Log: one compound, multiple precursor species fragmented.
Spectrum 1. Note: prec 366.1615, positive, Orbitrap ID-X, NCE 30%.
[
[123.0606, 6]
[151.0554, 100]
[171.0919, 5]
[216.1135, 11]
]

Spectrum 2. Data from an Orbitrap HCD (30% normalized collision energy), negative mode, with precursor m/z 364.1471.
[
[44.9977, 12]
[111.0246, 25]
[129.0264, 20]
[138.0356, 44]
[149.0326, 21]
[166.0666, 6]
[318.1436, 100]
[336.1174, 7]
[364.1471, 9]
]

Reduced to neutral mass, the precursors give 365.1542 from 366.1615 as [M+H]+; 365.1544 from 364.1471 as [M-H]-.
{"formula": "C21H20FN3O2", "fragments": "from the [M+H]+ precursor, 216.1135 C12H14N3O+; 171.0919 C11H11N2+; 151.0554 C9H8FO+; 123.0606 C8H8F+", "smiles": "c1cc(F)cc2c1OCCC2NC(=O)Cn1cc(-c2ccccc2)c(C)n1"}
